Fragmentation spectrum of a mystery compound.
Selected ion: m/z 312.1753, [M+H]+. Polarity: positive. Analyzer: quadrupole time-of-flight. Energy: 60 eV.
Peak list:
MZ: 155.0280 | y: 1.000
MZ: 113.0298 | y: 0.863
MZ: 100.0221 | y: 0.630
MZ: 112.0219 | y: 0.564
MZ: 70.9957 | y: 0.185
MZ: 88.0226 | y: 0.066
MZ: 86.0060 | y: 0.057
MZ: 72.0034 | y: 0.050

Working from [M+H]+: M = 312.1753 - 1.0073 = 311.1680 Da.
10 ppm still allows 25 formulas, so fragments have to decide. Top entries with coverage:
C15H25N3O2S +4.1 ppm, 98%
C10H26ClN7S +6.8 ppm, 82%
C20H25NS -8.8 ppm, 69%
Record: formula C15H25N3O2S; mass accuracy +4.1 ppm; RDBE 5; chosen by fragment support.
Main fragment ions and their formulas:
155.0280 C6H7N2OS+, loss of C9H19NO
113.0298 C5H7NS+, loss of C10H19N2O2
112.0219 C5H6NS+, loss of C10H20N2O2
100.0221 C4H6NS+, loss of C11H20N2O2
86.0060 C3H4NS+, loss of C12H22N2O2
Pieces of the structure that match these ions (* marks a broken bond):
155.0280 *C(=O)NCc1cnc(C)s1
113.0298 *Cc1cnc(C)s1
112.0219 *Cc1cnc(C)s1
100.0221 *c1cnc(C)s1
Pretty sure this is C(COC1CCCCC1C)NC(=O)NCc1cnc(C)s1 - formula checks out as C15H25N3O2S.
